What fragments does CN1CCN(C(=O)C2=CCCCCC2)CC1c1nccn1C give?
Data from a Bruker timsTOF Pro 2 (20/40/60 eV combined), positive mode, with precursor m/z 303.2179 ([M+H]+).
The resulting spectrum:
M/Z | 67.055 | 83.061 | 93.071 | 95.086 | 98.085 | 99.092 | 123.081 | 178.123 | 190.123 | 221.166 | 303.218
height | 2 | 32 | 5 | 43 | 2 | 3 | 45 | 3 | 8 | 100 | 75
ann | C5H7+ | C4H7N2+ | C7H9+ | C7H11+ | C5H10N2+ | C5H11N2+ | C8H11O+ | C11H16NO+ | C12H16NO+ | C13H21N2O+ | C17H27N4O+
Collision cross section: 171.3
